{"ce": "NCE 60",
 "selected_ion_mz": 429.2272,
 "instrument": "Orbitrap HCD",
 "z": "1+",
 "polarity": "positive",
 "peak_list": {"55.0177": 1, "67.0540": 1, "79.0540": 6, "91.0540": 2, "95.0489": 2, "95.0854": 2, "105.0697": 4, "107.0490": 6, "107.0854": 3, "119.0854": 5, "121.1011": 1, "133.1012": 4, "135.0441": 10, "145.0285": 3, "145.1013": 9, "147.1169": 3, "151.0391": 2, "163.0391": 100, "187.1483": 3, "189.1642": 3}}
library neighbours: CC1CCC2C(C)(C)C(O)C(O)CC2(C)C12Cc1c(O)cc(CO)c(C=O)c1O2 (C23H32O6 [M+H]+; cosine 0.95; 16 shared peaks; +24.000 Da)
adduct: [M+H-H2O]+
formula: C25H34O7
fragments: 163.0391 C9H7O3+; 145.1013 C11H13+; 135.0441 C8H7O2+; 133.1012 C10H13+; 119.0854 C9H11+; 107.0490 C7H7O+; 105.0697 C8H9+; 79.0540 C6H7+
class: Organoheterocyclic compounds / Benzofurans
smiles: CC(=O)OC1C(O)CC2(C)C(CCC(C)C23Cc2c(O)cc(CO)c(C=O)c2O3)C1(C)C
main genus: Stachybotrys
